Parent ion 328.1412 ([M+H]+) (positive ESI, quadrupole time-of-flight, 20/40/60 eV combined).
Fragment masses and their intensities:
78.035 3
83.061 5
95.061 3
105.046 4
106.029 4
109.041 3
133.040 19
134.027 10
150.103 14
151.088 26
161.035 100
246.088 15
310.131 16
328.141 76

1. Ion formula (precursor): C16H18N5O3+
2. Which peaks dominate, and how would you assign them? 310.131 C16H16N5O2+, 246.088 C12H12N3O3+, 161.035 C8H5N2O2+, 151.088 C8H11N2O+, 150.103 C8H12N3+, 133.040 C7H5N2O+, 105.046 C6H5N2+, 83.061 C4H7N2+
3. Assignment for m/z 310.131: C16H16N5O2+
4. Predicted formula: C16H17N5O3
5. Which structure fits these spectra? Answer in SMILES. c1cnn(C)c1C1OCCC1NC(=O)c1cnc2onc(C)c2c1
